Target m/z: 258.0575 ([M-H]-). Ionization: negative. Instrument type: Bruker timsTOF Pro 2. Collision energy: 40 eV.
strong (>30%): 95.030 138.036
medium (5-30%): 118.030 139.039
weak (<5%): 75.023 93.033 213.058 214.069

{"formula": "C14H10FNO3", "rdbe": "10", "groups": "carboxylic acid, amide, benzene ring, aryl fluoride", "name": "3-(4-fluorobenzamido)benzoic acid", "smiles": "O=C(O)c1cccc(NC(=O)c2ccc(F)cc2)c1"}
